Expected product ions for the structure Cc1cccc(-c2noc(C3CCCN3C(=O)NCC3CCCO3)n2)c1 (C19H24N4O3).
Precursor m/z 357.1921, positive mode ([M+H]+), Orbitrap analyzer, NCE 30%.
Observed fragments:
-----
70.0650 ... 100 [C4H8N+]
159.0551 ... 5 [C9H7N2O+]
197.1284 ... 2 [C10H17N2O2+]
230.1288 ... 5 [C13H16N3O+]
357.1916 ... 2 [C19H25N4O3+]
-----
